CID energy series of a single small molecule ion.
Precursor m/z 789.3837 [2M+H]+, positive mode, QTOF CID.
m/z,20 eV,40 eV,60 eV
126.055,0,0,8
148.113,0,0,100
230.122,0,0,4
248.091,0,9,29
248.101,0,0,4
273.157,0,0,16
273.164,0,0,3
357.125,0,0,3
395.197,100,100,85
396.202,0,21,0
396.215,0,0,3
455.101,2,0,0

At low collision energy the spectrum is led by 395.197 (C23H27N2O4+); at high energy, 148.113 (C10H14N+) takes over.
Q: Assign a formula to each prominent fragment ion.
395.197 C23H27N2O4+; 248.091 C13H14NO4+; 148.113 C10H14N+
Formula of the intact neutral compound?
C23H26N2O4
SMILES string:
c12ccc(O)cc1OCCN(C(=O)C1CC(=O)N(c3c(C)cc(C)cc3C)C1)C2
